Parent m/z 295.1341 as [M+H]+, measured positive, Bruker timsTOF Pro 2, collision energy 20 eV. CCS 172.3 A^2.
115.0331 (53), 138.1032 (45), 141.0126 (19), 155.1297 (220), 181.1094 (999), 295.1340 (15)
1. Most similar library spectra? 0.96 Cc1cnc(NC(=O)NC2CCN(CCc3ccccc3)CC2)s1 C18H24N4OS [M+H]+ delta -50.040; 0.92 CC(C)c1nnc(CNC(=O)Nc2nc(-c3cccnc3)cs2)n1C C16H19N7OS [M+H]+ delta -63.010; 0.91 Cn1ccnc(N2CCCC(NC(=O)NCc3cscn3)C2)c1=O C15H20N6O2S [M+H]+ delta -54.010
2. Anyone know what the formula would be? C12H18N6OS
3. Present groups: urea; thiazole
4. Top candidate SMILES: Cc1csc(NC(=O)NCc2nnc(C(C)C)n2C)n1
